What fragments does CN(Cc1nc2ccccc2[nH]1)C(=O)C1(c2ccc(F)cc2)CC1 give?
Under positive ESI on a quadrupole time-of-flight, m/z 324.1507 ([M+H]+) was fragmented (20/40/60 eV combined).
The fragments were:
104.050;4
109.046;22 [C7H6F+]
115.055;44
131.061;57
133.046;22 [C9H6F+]
135.062;100 [C9H8F+]
163.056;6 [C10H8FO+]
324.151;51 [C19H19FN3O+]
